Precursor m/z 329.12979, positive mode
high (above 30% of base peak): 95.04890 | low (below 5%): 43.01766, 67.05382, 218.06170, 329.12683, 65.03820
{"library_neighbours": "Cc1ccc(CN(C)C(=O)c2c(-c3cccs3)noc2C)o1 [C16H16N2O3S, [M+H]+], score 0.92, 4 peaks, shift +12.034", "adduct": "[M+H]+", "neutral_mass": "328.1223", "formula": "C18H17FN2O3", "rdbe": "11", "smiles": "Cc1ccc(CNC(=O)CCc2conc2-c2ccc(F)cc2)o1", "name": "3-[3-(4-FLUOROPHENYL)-1,2-OXAZOL-4-YL]-N-[(5-METHYLFURAN-2-YL)METHYL]PROPANAMIDE", "instrument": "Orbitrap ID-X", "collision_energy": "merged NCE 15/20/60"}
